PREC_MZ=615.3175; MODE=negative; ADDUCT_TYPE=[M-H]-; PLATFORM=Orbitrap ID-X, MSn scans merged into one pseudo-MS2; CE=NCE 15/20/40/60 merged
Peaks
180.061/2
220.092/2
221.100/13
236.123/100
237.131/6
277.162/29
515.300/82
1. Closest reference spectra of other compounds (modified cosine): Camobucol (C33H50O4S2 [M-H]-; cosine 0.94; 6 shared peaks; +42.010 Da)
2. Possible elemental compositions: C35H52O5S2 (-1.4 ppm), C25H54Cl2N8OS2 (+1.4 ppm), C23H41F5N10O4 (+2.5 ppm), C30H49F5O5S (+4.4 ppm), C38H43F3N2O2 (-4.7 ppm); 214 CHNOPSFCl formulas within 5 ppm
3. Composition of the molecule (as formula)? C35H52O5S2
4. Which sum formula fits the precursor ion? C35H51O5S2-
5. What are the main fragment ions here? 277.162 C17H25OS-, 237.131 C14H21OS-, 236.123 C14H20OS-, 221.100 C13H17OS-
6. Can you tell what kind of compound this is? Benzenoids > Phenol esters
7. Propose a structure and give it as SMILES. CC(C)(Sc1cc(C(C)(C)C)c(O)c(C(C)(C)C)c1)Sc1cc(C(C)(C)C)c(OC(=O)CCC(=O)O)c(C(C)(C)C)c1
8. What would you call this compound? Succinobucol
